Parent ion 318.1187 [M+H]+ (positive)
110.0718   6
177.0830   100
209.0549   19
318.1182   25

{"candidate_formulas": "C15H16FN5S (+1.2 ppm), C10H20FNO9 (-2.5 ppm), C14H21ClFN3S (-4.6 ppm); 47 CHNOPSFCl formulas within 10 ppm", "formula": "C15H16FN5S", "groups": "thioether; benzene ring; imidazole; aryl fluoride", "name": "2-{[(4-cyclopropyl-4H-1,2,4-triazol-3-yl)sulfanyl]methyl}-1-ethyl-5-fluoro-1H-1,3-benzodiazole", "smiles": "CCn1c(CSc2nncn2C2CC2)nc2cc(F)ccc21", "instrument": "Bruker timsTOF Pro 2", "collision_energy": "20 eV", "ccs": "171.6"}
